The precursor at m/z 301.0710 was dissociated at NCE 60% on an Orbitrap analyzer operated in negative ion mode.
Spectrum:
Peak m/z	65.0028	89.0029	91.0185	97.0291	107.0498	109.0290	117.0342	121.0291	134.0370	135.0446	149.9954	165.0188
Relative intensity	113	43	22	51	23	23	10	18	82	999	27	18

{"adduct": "[M-H]-", "neutral_mass": "302.0790", "fragments": "135.0446 C8H7O2-; 134.0370 C8H6O2-; 97.0291 C5H5O2-; 89.0029 C6HO-", "formula": "C16H14O6", "rdbe": "10", "class": "Phenylpropanoids and polyketides > Flavonoids > O-methylated flavonoids", "np_class": "Shikimates and Phenylpropanoids / Flavonoids / Flavanones", "smiles": "COc1cc(O)c2c(c1)OC(c1cc(O)cc(O)c1)CC2=O", "name": "Blumeatin"}
